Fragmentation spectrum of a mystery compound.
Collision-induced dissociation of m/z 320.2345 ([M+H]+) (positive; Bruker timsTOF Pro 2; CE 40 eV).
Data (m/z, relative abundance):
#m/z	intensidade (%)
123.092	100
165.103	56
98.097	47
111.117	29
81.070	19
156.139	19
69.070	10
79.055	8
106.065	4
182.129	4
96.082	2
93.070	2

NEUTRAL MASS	319.2260
PRECURSOR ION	C18H30N3O2+
FORMULA	C18H29N3O2
RDBE	6
SMILES	Cc1nc(C2(NC(=O)C(C)CC3CCCC3)CCCCC2)no1
NAME	3-cyclopentyl-2-methyl-N-[1-(5-methyl-1,2,4-oxadiazol-3-yl)cyclohexyl]propanamide
